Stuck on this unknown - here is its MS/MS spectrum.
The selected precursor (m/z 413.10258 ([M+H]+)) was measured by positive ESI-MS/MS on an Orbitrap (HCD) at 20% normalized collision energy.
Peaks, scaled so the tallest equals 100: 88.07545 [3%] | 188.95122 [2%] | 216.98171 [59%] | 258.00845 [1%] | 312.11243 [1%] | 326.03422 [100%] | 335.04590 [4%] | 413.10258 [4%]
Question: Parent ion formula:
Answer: C19H23Cl2N2O4+
Question: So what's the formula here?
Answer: C19H22Cl2N2O4
Question: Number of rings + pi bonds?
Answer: 9
Question: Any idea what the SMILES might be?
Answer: CCOc1c(Cl)cc(C(=O)NCC(c2ccco2)N2CCOCC2)cc1Cl
Question: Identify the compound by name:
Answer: 3,5-dichloro-4-ethoxy-N-[2-(furan-2-yl)-2-(morpholin-4-yl)ethyl]benzamide
